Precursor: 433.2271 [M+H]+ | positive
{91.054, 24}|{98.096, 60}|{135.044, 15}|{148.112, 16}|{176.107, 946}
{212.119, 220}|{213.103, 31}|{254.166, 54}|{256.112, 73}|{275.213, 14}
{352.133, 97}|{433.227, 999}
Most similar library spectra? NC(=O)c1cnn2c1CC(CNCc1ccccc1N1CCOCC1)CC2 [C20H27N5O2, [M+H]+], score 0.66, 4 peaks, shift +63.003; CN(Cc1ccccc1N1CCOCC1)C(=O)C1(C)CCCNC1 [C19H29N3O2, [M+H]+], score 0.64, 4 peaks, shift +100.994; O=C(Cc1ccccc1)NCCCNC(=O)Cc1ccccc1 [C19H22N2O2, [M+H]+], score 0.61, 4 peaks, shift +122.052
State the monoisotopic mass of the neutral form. 432.2195
Write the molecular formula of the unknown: C22H32N4O3S
Give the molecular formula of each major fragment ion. 254.166 C16H20N3+; 213.103 C13H13N2O+; 212.119 C13H14N3+; 176.107 C11H14NO+; 98.096 C6H12N+
Diagnostic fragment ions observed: 91.054 = benzyl/tropylium
Inferred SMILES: Cc1nn(Cc2ccc(C(=O)NC(C)C)cc2)c(C)c1S(=O)(=O)N1CCC(C)CC1
Name: 4-({3,5-DIMETHYL-4-[(4-METHYLPIPERIDIN-1-YL)SULFONYL]-1H-PYRAZOL-1-YL}METHYL)-N-(PROPAN-2-YL)BENZAMIDE
Instrument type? Orbitrap ID-X
CE: NCE 20
